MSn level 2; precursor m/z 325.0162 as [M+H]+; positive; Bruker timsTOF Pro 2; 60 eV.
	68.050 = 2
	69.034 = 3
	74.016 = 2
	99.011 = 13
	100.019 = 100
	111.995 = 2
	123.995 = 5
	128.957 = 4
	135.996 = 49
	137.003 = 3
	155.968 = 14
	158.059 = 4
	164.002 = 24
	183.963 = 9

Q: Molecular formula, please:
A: C12H9ClN4O3S
Q: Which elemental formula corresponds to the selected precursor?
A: C12H10ClN4O3S+
Q: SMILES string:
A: N#Cc1ccc(S(=O)(=O)Nc2noc(C3CC3)n2)c(Cl)c1
Q: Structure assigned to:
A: 2-chloro-4-cyano-N-(5-cyclopropyl-1,2,4-oxadiazol-3-yl)benzene-1-sulfonamide
